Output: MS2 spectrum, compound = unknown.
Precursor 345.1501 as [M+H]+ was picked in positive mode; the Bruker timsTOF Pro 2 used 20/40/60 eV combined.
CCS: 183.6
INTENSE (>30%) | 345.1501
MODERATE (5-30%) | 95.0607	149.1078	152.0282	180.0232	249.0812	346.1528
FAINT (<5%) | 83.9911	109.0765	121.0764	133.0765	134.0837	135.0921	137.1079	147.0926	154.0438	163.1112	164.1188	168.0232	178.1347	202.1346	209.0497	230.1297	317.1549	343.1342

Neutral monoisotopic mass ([M+H]+): 345.1501 - 1.0073 = 344.1428 Da
Entry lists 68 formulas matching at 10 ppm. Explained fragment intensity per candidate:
C13H21FN6O2S -0.7 ppm, 85%
C14H25N4O2PS -2.2 ppm, 85%
C16H26ClN2O2P +2.3 ppm, 83%
C16H20N6OS +2.6 ppm, 85%
Candidate C16H20N6OS preferred (+2.6 ppm, RDBE 10); candidates such as C13H21FN6O2S achieve the same coverage only with more heteroatom kinds.
Breaking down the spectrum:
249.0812 C11H13N4OS+, loss of C5H8N2
180.0232 C7H6N3OS+, loss of C9H15N3
178.1347 C10H16N3+, loss of C6H5N3OS
164.1188 C9H14N3+, loss of C7H7N3OS
152.0282 C6H6N3S+, loss of C10H15N3O
149.1078 C9H13N2+, loss of C7H8N4OS
135.0921 C8H11N2+, loss of C8H10N4OS
95.0607 C5H7N2+, loss of C11H14N4OS
Assigned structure Cc1cc(C2CCCN(Cc3cc(=O)n4nc(C)sc4n3)C2)n[nH]1; molecular formula C16H20N6OS.
